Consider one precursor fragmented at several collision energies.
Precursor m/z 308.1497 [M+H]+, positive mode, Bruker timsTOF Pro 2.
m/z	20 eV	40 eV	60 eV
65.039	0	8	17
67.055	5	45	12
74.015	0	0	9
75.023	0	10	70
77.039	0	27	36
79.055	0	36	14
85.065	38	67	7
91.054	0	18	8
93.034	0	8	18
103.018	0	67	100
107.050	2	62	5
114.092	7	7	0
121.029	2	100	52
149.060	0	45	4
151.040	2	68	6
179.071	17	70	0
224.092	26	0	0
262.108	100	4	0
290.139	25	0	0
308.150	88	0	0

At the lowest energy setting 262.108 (C14H16NO4+) is the base peak; at the highest, 103.018 (C7H3O+) is.
fragments	290.139 C16H20NO4+, 262.108 C14H16NO4+, 224.092 C11H14NO4+, 179.071 C10H11O3+, 151.040 C8H7O3+, 149.060 C9H9O2+, 121.029 C7H5O2+, 107.050 C7H7O+
formula	C16H21NO5
smiles	CCOC(=O)c1ccc(OCC(=O)NCC2CCCO2)cc1
name	ethyl 4-({[(oxolan-2-yl)methyl]carbamoyl}methoxy)benzoate
